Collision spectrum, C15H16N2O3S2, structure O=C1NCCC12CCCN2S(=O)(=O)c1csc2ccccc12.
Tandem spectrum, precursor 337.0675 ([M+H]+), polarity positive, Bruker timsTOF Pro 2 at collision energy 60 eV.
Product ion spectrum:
high: 89.040 / 121.011 / 133.011 / 149.007 | mid: 82.066 / 83.074 / 96.082 / 175.054 | low: 94.066 / 95.061 / 123.092 / 152.983
CCS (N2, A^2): 169.6
